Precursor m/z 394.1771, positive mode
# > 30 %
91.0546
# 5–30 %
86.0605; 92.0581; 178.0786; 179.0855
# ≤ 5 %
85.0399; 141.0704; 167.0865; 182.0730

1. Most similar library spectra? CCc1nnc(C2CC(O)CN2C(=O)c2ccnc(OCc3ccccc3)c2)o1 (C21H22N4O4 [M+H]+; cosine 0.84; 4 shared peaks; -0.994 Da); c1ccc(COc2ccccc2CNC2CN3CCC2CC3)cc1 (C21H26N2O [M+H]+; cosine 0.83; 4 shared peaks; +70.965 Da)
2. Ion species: [M+H]+
3. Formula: C22H23N3O4
4. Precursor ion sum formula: C22H24N3O4+
5. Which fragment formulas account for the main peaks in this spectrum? 179.0855 C14H11+; 178.0786 C14H10+; 91.0546 C7H7+; 86.0605 C4H8NO+
6. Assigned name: 2-(2-benzylphenoxy)-1-[(2R,4R)-4-hydroxy-2-(5-methyl-1,3,4-oxadiazol-2-yl)pyrrolidin-1-yl]ethan-1-one
7. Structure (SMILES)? Cc1nnc(C2CC(O)CN2C(=O)COc2ccccc2Cc2ccccc2)o1
8. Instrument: Bruker timsTOF Pro 2
9. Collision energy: 60 eV
10. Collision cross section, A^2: 273.0
